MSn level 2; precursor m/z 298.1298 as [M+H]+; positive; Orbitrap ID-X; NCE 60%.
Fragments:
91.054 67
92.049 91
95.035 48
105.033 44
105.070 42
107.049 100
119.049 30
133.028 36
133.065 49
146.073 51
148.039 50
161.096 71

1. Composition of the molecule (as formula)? C15H15N5O2
2. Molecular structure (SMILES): CC1(C)CC(c2nc(-c3ncn[nH]3)no2)c2ccccc2O1
